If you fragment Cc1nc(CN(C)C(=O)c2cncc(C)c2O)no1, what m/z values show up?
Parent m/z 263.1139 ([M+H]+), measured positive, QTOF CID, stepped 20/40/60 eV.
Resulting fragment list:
s [> 30 %] at m/z 128.0822 [C5H10N3O+] / 136.0398 [C7H6NO2+].
m [5–30 %] at m/z 80.0500 [C5H6N+] / 92.0500 [C6H6N+] / 108.0448 [C6H6NO+] / 263.1141 [C12H15N4O3+].
Collision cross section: 158.8
